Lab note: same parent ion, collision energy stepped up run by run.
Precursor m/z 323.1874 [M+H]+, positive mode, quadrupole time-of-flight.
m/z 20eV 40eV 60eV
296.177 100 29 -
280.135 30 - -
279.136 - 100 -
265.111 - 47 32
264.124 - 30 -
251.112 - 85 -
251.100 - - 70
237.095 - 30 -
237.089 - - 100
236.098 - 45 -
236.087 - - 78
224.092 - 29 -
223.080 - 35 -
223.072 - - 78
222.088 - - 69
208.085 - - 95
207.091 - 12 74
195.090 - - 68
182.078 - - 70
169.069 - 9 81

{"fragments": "280.135 C16H16N4O+; 279.136 C17H17N3O+; 265.111 C15H13N4O+; 237.089 C14H11N3O+", "formula": "C19H22N4O", "smiles": "CC(C)c1ncncc1C(=O)N1CCN(C2CC2)c2ccccc21", "name": "1-cyclopropyl-4-[4-(propan-2-yl)pyrimidine-5-carbonyl]-1,2,3,4-tetrahydroquinoxaline"}
